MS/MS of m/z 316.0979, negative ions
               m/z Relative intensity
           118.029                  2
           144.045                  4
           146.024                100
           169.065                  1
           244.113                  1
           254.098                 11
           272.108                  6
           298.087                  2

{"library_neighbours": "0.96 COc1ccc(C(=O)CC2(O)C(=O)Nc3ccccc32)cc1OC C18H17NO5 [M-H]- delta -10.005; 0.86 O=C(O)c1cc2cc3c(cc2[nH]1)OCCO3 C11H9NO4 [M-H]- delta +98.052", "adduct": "[M-H]-", "neutral_mass": "317.1052", "formula": "C20H15NO3", "groups": "lactam; ketone; alcohol; benzene ring", "smiles": "O=C(CC1(O)C(=O)Nc2ccccc21)c1ccc2ccccc2c1", "instrument": "Orbitrap ID-X", "collision_energy": "NCE 20%"}
